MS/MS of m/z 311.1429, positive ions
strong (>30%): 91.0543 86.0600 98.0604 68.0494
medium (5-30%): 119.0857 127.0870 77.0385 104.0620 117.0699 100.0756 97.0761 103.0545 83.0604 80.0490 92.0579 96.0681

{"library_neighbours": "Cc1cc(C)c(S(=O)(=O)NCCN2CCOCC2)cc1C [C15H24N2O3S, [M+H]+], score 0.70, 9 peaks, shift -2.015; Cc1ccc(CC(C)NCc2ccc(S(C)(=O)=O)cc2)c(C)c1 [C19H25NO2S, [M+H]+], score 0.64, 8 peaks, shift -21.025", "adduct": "[M+H]+", "formula": "C15H22N2O3S", "fragments": "127.0870 C6H11N2O+, 119.0857 C9H11+, 104.0620 C8H8+, 98.0604 C5H8NO+, 91.0543 C7H7+, 86.0600 C4H8NO+, 77.0385 C6H5+, 68.0494 C4H6N+", "smiles": "CC(C)c1cccc(S(=O)(=O)N2CCOC3CNCC32)c1", "instrument": "Bruker timsTOF Pro 2", "collision_energy": "60 eV", "ccs": "178.4"}
